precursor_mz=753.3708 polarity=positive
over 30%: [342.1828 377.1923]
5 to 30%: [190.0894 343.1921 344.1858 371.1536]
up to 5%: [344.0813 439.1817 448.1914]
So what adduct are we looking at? [2M+H]+
Composition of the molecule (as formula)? C20H28N2O3S
Deduce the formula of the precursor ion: C40H57N4O6S2+
Give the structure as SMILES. O=C(NC1CCc2ccccc2CC1)N1CCC2(CCC2)S(=O)(=O)CC1
Instrument: Bruker timsTOF Pro 2
Energy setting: 20 eV
Collision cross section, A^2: 263.0
